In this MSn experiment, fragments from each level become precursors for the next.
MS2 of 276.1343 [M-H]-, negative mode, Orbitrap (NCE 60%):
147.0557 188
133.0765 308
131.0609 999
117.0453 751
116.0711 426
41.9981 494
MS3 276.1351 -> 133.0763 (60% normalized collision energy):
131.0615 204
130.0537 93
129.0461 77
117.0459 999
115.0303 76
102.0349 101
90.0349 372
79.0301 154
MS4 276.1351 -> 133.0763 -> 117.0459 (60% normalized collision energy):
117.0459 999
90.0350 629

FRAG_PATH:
C14H18N3O3- -(C6H9NO3)-> C8H9N2- -(CH4)-> C7H5N2-
FORMULA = C14H19N3O3
SMILES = C(CCC(=O)O)CNC(=O)C1CCc2ncncc2C1
